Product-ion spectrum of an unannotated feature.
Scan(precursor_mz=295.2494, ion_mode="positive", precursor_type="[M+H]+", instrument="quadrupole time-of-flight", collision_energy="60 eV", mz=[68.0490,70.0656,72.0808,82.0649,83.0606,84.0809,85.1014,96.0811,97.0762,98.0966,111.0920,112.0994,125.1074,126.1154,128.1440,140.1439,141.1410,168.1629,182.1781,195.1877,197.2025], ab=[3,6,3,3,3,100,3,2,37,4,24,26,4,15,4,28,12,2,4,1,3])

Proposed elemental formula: C16H30N4O. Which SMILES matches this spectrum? C(C)(C)(C)CCN1CCN(C(C)c2nnc(CC)o2)CC1.
